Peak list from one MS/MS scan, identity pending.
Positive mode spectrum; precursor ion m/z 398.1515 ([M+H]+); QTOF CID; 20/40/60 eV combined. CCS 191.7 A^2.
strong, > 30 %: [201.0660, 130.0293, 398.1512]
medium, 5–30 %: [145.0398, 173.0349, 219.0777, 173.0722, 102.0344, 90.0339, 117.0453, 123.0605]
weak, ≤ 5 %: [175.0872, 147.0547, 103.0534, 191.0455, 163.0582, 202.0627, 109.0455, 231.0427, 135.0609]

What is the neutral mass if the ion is [M+H]+? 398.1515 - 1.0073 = 397.1442 Da.
Taking C21H20FN3O4 from the 127 candidates at 10 ppm (+1.1 ppm error, RDBE 13).
The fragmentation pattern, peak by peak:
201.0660 C11H9N2O2+, loss of C10H12FNO2
173.0349 C9H5N2O2+, loss of C12H16FNO2
145.0398 C8H5N2O+, loss of C13H16FNO3
130.0293 C8H4NO+, loss of C13H17FN2O3
123.0605 C8H8F+, loss of C13H13N3O4
Which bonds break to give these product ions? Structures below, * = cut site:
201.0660 *C(=O)c1nn(CC)c(=O)c2ccccc12
173.0349 *C(=O)c1nn(*)c(=O)c2ccccc12
145.0398 *c1nn(*)c(=O)c2ccccc12
123.0605 *CCc1ccc(F)cc1
We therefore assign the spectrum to CCn1nc(C(=O)OCC(=O)NCCc2ccc(F)cc2)c2ccccc2c1=O, a compound of formula C21H20FN3O4.
